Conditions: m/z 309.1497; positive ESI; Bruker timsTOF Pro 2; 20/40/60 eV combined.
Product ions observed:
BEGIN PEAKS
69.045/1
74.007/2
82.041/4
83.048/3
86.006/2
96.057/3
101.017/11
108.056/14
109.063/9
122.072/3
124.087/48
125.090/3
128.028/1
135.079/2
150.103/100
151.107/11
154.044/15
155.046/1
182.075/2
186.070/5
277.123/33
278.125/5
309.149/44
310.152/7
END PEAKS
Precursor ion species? [M+H]+. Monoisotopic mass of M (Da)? 308.1419. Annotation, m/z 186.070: C7H12N3OS+. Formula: C13H20N6OS. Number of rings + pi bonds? 7. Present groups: methoxy. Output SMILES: COC(C)c1nsc(NC(C)c2nnc3n2CCCC3)n1.
